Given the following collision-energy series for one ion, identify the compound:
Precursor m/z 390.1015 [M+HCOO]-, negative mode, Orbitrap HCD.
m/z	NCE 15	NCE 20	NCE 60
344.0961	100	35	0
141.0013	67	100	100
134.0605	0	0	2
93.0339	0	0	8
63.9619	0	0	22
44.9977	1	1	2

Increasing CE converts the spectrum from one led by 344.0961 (C18H18NO4S-) to one led by 141.0013 (C6H5O2S-).
Fragments: 344.0961 C18H18NO4S-; 141.0013 C6H5O2S-; 63.9619 O2S-
Formula: C18H19NO4S
Smiles: CC(=O)c1cccc(NC(=O)CCCS(=O)(=O)c2ccccc2)c1
